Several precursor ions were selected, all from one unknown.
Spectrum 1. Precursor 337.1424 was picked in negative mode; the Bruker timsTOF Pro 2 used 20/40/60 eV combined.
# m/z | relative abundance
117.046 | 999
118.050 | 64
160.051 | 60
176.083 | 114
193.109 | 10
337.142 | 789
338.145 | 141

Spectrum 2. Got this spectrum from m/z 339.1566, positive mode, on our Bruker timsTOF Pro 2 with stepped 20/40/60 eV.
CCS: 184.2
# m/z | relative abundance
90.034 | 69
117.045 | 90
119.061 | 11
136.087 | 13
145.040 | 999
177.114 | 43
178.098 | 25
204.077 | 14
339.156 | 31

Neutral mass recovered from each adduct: 338.1497 from 337.1424 as [M-H]-; 338.1493 from 339.1566 as [M+H]+.
MolecularFormula:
C17H18N6O2
Write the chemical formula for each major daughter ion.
from the [M+H]+ precursor, 177.114 C9H13N4+, 145.040 C8H5N2O+, 117.045 C7H5N2+, 90.034 C6H4N+
Suggested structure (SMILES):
Cn1nccc1C1NC(=O)CCC1NC(=O)c1cnn2ccccc12
